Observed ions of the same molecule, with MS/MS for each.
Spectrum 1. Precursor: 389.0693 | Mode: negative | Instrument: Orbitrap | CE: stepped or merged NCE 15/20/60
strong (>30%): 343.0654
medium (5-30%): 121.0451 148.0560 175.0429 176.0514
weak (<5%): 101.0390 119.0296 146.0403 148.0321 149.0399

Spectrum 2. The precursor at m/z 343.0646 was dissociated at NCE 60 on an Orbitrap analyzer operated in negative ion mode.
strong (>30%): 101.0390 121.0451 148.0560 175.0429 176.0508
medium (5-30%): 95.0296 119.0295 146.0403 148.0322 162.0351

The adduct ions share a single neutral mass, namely 344.0711 from 389.0693 as [M+HCOO]-, 344.0719 from 343.0646 as [M-H]-.
Determine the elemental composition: C18H14ClFN2O2. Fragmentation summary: from the [M-H]- precursor, 148.0560 C9H7FN-, 146.0403 C9H5FN-, 95.0296 C6H4F-. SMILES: C(=O)(Cc1cc(-c2ccc(F)cc2)on1)Nc1cccc(Cl)c1C.
